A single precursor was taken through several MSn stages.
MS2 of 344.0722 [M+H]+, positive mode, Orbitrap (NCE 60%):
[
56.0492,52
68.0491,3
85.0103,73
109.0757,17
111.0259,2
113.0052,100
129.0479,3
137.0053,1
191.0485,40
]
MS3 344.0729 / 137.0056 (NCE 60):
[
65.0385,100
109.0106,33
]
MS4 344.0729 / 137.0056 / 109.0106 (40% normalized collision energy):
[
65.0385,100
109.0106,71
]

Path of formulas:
C13H18N3O4S2+, minus C6H13N3O3S gives C7H5OS+, minus CO gives C6H5S+
FORMULA: C13H17N3O4S2
SMILES: CCn1cc(S(=O)(=O)NC(CC(=O)O)c2ccsc2)nc1C
